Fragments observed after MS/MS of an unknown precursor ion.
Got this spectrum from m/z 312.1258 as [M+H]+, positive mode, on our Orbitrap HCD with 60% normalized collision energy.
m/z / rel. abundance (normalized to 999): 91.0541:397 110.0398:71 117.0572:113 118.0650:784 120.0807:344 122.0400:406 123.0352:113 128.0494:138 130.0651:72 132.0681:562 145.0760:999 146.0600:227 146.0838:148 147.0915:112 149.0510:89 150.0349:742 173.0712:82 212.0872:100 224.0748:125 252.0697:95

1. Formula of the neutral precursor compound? C16H14FN5O
2. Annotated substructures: amide; aniline nitrogen; benzene ring; aryl fluoride
3. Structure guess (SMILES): Nc1c(C(=O)Nc2ccc(F)cc2)nnn1-c1ccccc1C
